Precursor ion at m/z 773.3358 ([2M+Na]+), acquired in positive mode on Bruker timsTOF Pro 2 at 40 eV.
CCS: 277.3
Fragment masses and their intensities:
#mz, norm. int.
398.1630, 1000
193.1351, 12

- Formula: C18H25N5O2S
- Canonical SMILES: C1CCCC1CC(=O)NCCNC(=O)Nc1ccnn1Cc1cccs1
- Assigned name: 2-cyclopentyl-N-{2-[({1-[(thiophen-2-yl)methyl]-1H-pyrazol-5-yl}carbamoyl)amino]ethyl}acetamide
